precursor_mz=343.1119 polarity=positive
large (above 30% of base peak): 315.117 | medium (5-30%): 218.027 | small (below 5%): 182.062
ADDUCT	[M+H-NH3]+
CANDIDATE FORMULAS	C18H21N3O3S (+2.3 ppm), C11H22FN3O9 (-7.9 ppm), C13H26ClNO8 (-9.8 ppm); 79 CHNOPSFCl formulas within 10 ppm
FORMULA	C18H21N3O3S
SMILES	COc1ccc(-c2nc(C(=O)NC3(C(N)=O)CCCCC3)cs2)cc1
INSTRUMENT	Bruker timsTOF Pro 2
COLLISION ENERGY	20 eV
CCS	187.1
